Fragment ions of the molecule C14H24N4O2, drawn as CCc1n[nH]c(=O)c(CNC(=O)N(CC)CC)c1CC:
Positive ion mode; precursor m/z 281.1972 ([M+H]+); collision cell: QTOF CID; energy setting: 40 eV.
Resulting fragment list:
MZ;abundance
74.097;7
82.066;6
92.050;7
109.077;14
110.060;6
137.108;64
163.088;5
165.103;100
